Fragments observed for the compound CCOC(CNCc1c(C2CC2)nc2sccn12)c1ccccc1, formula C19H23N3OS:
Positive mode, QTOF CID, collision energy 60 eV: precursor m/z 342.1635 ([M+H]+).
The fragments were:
strong (>30%): 100.009 105.070 111.002 117.058 137.018 138.038 165.049 177.049
Ion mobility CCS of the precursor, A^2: 183.2
